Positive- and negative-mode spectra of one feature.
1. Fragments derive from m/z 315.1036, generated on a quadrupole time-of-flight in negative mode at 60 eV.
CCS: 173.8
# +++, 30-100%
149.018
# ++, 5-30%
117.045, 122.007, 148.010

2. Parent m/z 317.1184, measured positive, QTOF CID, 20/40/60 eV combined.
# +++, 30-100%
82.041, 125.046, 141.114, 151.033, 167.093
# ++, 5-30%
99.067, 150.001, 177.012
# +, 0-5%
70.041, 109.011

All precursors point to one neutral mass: 316.1109 from 315.1036 as [M-H]-; 316.1111 from 317.1184 as [M+H]+.
Question: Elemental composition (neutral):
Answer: C14H16N6OS
Question: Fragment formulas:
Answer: from the [M-H]- precursor, 149.018 C7H5N2S-; 148.010 C7H4N2S-
Question: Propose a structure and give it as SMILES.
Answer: CC(C)n1cnnc1CNC(=O)Nc1nc2ccccc2s1
